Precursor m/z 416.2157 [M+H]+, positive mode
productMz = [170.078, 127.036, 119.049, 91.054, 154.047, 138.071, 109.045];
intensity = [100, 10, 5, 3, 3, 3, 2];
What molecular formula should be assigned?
C23H27F2N3O2
Peaks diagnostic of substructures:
91.054 = benzyl/tropylium
Compound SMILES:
CN(C)C(C(=O)NCc1cccc(C(=O)N2CCCCC2)c1)c1c(F)cccc1F
MS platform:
Bruker timsTOF Pro 2
Collision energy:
60 eV
CCS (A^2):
197.9
